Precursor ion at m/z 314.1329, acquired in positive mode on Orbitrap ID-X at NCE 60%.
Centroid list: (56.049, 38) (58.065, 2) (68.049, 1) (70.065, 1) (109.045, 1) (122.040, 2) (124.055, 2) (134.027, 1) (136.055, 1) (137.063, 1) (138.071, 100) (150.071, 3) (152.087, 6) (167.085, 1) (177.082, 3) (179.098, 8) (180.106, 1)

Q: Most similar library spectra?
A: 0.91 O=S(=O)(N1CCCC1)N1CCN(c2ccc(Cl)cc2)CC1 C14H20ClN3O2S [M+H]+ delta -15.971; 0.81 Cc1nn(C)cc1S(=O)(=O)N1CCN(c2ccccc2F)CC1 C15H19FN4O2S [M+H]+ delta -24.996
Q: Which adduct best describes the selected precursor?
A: [M+H]+
Q: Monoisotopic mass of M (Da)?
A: 313.1260
Q: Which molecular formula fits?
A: C14H20FN3O2S
Q: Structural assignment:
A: O=S(=O)(N1CCCC1)N1CCN(c2ccccc2F)CC1
